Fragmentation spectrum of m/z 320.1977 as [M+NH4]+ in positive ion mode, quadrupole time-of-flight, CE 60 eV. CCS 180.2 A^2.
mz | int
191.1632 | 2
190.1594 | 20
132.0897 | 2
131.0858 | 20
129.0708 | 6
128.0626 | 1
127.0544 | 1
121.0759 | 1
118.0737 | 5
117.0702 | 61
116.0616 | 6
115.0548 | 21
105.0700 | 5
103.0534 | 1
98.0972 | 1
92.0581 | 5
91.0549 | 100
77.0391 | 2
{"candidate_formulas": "C10H22N8OS (+0.5 ppm), C15H27O4P (-2.7 ppm), C17H22N2O3 (+2.8 ppm), C12H22F4N2O2 (+7.1 ppm); 21 CHNOPSFCl formulas within 10 ppm", "formula": "C17H22N2O3", "fragments": "117.0702 C9H9+, 115.0548 C9H7+, 91.0549 C7H7+", "smiles": "CCc1ncoc1C(=O)N(C)Cc1cc(C)c(OC)c(C)c1"}
